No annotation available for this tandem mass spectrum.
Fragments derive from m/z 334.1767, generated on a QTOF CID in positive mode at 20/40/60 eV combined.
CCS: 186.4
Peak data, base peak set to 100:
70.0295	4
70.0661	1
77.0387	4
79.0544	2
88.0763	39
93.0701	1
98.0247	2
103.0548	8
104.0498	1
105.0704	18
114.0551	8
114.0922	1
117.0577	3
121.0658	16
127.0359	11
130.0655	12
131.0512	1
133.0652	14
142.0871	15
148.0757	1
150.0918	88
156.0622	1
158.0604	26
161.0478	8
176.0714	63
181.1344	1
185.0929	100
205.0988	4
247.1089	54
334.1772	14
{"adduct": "[M+H]+", "formula": "C17H23N3O4", "smiles": "O=C(CCNC(=O)N1CCc2ccc(O)cc2C1)N1CCOCC1", "name": "7-hydroxy-N-[3-(morpholin-4-yl)-3-oxopropyl]-1,2,3,4-tetrahydroisoquinoline-2-carboxamide"}
